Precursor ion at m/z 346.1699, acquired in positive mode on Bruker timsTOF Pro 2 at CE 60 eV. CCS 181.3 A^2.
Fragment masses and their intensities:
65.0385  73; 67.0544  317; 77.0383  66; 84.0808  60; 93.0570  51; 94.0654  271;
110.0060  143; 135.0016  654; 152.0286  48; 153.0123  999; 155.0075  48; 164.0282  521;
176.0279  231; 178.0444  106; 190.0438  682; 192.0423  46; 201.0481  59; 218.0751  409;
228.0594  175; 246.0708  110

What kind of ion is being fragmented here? [M+H]+. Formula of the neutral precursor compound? C17H23N5OS. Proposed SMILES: NC1CCN(C(=O)C2CCCN(c3ncnc4sccc34)C2)CC1. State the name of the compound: 1-(1-{thieno[2,3-d]pyrimidin-4-yl}piperidine-3-carbonyl)piperidin-4-amine.
